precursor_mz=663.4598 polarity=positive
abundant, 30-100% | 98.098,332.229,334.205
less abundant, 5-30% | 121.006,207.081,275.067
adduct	[2M+H]+
neutral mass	331.2260
formula	C19H29N3O2
fragments	98.098 C6H12N+
smiles	CCOc1ccccc1C(=O)N1CCN(CC2CCNCC2)CC1
name	1-(2-ethoxybenzoyl)-4-[(piperidin-4-yl)methyl]piperazine
instrument	Bruker timsTOF Pro 2
collision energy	20/40/60 eV combined
ccs	261.7
